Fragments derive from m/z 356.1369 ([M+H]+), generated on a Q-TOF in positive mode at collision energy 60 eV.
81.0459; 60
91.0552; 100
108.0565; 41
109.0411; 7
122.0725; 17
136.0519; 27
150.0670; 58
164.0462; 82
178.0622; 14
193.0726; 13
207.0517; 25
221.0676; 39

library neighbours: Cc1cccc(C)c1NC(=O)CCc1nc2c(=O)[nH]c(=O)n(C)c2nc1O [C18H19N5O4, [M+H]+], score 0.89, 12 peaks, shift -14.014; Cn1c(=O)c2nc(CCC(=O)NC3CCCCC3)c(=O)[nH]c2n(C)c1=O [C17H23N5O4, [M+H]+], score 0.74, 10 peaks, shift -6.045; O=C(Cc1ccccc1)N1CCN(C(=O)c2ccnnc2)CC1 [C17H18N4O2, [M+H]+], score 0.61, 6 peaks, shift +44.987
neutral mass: 355.1281
candidate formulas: C12H23FN3O6P (-3.5 ppm), C17H17N5O4 (+4.4 ppm), C11H18N9O3P (+7.3 ppm), C9H22Cl2F3N7 (+8.6 ppm), C16H20F2N3O2P (+9.9 ppm); 72 CHNOPSFCl formulas within 10 ppm
formula: C17H17N5O4
fragments: 221.0676 C9H9N4O3+; 207.0517 C8H7N4O3+; 193.0726 C8H9N4O2+; 91.0552 C7H7+
groups: amide; benzene ring; pyrimidine
name: N-benzyl-3-(7-hydroxy-1-methyl-2,4-dioxo-1,2,3,4-tetrahydropteridin-6-yl)propanamide
smiles: C(NC(=O)CCc1nc2c(=O)[nH]c(=O)n(C)c2nc1O)c1ccccc1
